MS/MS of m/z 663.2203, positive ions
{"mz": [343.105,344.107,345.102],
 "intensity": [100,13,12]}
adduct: [2M+Na]+
formula: C14H17ClN6O
instrument: Bruker timsTOF Pro 2
collision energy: 20 eV
ccs: 244.8
